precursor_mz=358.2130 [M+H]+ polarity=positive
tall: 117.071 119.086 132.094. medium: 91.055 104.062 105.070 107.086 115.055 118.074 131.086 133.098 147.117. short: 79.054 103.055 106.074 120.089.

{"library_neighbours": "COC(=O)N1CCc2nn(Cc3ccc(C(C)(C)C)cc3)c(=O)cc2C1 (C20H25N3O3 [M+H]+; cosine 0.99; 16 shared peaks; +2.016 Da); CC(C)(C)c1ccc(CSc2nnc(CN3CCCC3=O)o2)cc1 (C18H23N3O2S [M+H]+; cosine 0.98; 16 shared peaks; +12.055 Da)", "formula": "C20H27N3O3", "diagnostic_ions": "91.055 = benzyl/tropylium", "smiles": "COCCn1nc(C(=O)N(C)Cc2ccc(C(C)(C)C)cc2)ccc1=O", "instrument": "Bruker timsTOF Pro 2", "collision_energy": "60 eV", "ccs": "187.5"}
